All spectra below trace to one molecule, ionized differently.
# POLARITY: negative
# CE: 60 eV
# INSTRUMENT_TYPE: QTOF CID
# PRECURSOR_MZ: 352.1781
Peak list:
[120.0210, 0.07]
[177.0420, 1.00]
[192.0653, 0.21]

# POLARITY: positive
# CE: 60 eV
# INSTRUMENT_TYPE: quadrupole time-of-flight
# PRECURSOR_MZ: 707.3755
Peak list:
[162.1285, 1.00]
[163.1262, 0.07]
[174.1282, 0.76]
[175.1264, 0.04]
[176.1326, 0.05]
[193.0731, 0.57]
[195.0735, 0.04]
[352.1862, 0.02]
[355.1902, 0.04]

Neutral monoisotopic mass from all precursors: 353.1854 from 352.1781 as [M-H]-, 353.1841 from 707.3755 as [2M+H]+.
1. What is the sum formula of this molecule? C19H23N5O2
2. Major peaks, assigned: from the [M-H]- precursor, 192.0653 C8H8N4O2-; 177.0420 C7H5N4O2-
3. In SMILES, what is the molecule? Cn1c(=O)c2nc(CN3CCCc4ccccc4CC3)[nH]c2n(C)c1=O
